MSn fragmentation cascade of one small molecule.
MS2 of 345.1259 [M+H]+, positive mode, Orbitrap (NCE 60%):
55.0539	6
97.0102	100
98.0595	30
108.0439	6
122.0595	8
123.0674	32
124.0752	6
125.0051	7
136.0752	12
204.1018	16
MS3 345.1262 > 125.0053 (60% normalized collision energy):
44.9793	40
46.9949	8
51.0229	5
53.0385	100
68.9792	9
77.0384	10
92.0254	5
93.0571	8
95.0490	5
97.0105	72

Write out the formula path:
C18H21N2O3S+ -(C12H16N2O2)-> C6H5OS+
{"formula": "C18H20N2O3S", "smiles": "COc1ccc(N2CC(CNC(=O)Cc3cccs3)CC2=O)cc1"}
